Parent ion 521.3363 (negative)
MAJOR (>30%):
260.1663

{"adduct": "[2M-H]-", "formula": "C16H23NO2", "precursor_ion": "C32H45N2O4-", "fragments": "260.1663 C16H22NO2-", "instrument": "Bruker timsTOF Pro 2", "collision_energy": "40 eV"}
